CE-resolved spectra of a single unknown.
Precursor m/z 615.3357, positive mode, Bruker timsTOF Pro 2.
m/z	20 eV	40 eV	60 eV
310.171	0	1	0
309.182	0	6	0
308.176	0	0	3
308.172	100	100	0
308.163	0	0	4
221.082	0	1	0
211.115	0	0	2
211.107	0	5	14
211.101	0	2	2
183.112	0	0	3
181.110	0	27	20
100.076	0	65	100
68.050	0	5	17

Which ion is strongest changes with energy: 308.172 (C14H22N5O3+) at the low end, 100.076 (C5H10NO+) at the high end.
ADDUCT	[2M+H]+
FORMULA	C14H21N5O3
SMILES	COC1CNC(C(=O)N2CCN(c3cnn(C)c3)C(=O)C2)C1
